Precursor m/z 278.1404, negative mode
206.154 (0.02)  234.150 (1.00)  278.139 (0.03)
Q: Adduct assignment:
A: [M-H]-
Q: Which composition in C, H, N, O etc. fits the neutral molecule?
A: C15H21NO4
Q: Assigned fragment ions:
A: 234.150 C14H20NO2-
Q: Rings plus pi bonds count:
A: 6
Q: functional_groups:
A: carboxylic acid, amide, pyrrolidine, furan
Q: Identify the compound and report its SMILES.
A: CCC(CC)C1CCN(C(=O)c2cc(C(=O)O)co2)C1
Q: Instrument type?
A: Bruker timsTOF Pro 2
Q: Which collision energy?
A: 20 eV
Q: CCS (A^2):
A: 182.4
